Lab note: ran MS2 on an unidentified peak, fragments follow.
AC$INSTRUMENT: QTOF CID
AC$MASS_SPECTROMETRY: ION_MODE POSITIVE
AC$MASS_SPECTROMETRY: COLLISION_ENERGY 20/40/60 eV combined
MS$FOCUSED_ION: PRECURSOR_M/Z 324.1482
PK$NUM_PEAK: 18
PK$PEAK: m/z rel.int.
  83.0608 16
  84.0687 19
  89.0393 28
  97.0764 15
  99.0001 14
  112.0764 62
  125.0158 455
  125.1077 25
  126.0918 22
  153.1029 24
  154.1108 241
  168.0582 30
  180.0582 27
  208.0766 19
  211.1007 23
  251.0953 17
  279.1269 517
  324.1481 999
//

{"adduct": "[M+H]+", "neutral_losses": "CH3NO (formamide (or NH3 + CO)) to 279.1269", "formula": "C16H22ClN3O2", "groups": "amide, tertiary amine, benzene ring, piperazine, aryl chloride", "smiles": "NC(=O)C1(N2CCN(Cc3ccccc3Cl)CC2)CCOC1"}
